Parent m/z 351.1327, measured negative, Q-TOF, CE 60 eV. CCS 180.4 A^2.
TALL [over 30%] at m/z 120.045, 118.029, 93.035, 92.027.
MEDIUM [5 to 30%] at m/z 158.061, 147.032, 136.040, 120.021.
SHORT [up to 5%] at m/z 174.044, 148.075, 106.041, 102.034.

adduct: [M-H]-
formula: C20H20N2O4
smiles: O=C(CN1C(=O)CCOc2ccccc21)NC1CCOc2ccccc21
